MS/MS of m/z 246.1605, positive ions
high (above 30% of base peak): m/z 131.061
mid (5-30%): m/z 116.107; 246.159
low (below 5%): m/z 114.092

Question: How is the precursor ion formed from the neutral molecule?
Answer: [M+H]+
Question: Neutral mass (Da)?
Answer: 245.1528
Question: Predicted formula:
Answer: C14H19N3O
Question: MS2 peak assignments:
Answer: 131.061 C8H7N2+; 116.107 C6H14NO+; 114.092 C6H12NO+
Question: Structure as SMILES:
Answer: CC1CCOCCN1Cc1ccc2cn[nH]c2c1
Question: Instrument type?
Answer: Bruker timsTOF Pro 2
Question: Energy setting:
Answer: 20 eV
Question: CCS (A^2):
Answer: 157.8
